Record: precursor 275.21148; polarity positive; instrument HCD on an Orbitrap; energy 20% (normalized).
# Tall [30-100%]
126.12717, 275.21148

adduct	[M+H]+
neutral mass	274.2045
formula	C17H26N2O
fragments	126.12717 C8H16N+
class	Carboxylic acids and derivatives / Amino acids, peptides, and analogues
smiles	CCCN1CCCCC1C(=O)Nc1c(C)cccc1C
name	Ropivacaine
